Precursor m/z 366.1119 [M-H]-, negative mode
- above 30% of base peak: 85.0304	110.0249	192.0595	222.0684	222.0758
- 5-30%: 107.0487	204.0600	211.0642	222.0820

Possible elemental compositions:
C10H22N7O4PS (0.0 ppm), C12H25F3NO4PS (-0.6 ppm), C19H26ClNS2 (-0.9 ppm), C18H22ClNO5 (+1.4 ppm), C22H16F3NO (+2.1 ppm); 97 CHNOPSFCl formulas within 10 ppm
Proposed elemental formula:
C18H22ClNO5
Annotated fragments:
222.0820 C13H15ClO-, 222.0684 C12H13ClNO-, 192.0595 C11H11ClN-, 110.0249 C5H4NO2-, 85.0304 C4H5O2-
Q: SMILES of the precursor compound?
c1c(Cl)ccc(OC)c1C1(CNC(=O)C2CC2C(=O)O)CCOCC1
MS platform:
Bruker timsTOF Pro 2
Collision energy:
60 eV
Collision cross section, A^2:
183.9
